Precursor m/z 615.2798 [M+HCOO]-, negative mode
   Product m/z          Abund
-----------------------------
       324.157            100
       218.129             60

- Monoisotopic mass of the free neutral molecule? 570.2815
- Possible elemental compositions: C29H34N10O3 (+0.1 ppm), C20H44FN10O2PS2 (+0.7 ppm), C28H41ClF6N2O (+0.8 ppm), C21H46F3N4O6PS (-2.1 ppm), C27H46Cl2F6O (-2.4 ppm); 193 CHNOPSFCl formulas within 5 ppm
- Neutral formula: C29H34N10O3
- Based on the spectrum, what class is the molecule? Benzene and substituted derivatives / N-phenylureas
- What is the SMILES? CCn1nnc2c(N3CCOCC3)nc(-c3ccc(NC(=O)Nc4ccc(C(=O)N5CCN(C)CC5)cc4)cc3)nc21
- Instrument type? Orbitrap ID-X
- CE: NCE 20%
